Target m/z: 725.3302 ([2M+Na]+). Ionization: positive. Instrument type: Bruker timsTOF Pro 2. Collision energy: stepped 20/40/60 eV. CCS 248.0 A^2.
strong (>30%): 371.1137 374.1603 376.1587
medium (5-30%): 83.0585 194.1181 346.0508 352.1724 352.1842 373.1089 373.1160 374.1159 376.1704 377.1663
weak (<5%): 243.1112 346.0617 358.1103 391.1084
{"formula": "C18H26ClN3O2", "smiles": "CN(Cc1cc(Cl)cn1C)C(=O)C1CCC(NC(=O)C2CC2)CC1"}
